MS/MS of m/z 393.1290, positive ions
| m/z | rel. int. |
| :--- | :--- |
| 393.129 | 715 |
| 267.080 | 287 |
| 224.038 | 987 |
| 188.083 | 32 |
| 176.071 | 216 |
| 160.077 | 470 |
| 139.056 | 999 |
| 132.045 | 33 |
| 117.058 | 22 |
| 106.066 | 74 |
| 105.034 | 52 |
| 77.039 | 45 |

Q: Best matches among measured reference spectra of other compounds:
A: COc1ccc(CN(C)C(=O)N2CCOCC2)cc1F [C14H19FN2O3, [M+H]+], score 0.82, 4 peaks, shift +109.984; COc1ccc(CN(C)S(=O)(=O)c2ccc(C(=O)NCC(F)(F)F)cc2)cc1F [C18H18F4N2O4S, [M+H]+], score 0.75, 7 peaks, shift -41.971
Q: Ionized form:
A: [M+H]+
Q: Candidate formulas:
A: C19H21FN2O4S (+2.8 ppm), C11H25N2O11P (+5.4 ppm), C16H19F3N2O6 (+5.6 ppm), C13H24Cl2F2N4O3 (+6.0 ppm), C14H16N8O6 (+6.2 ppm); 160 CHNOPSFCl formulas within 10 ppm
Q: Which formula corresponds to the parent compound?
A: C19H21FN2O4S
Q: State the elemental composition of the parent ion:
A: C19H22FN2O4S+
Q: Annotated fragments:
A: 267.080 C12H15N2O3S+; 139.056 C8H8FO+; 77.039 C6H5+
Q: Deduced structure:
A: COc1ccc(CN(C)S(=O)(=O)c2ccc(N3CCCC3=O)cc2)cc1F
Q: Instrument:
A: Bruker timsTOF Pro 2
Q: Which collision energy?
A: 20/40/60 eV combined
Q: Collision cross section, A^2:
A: 179.4
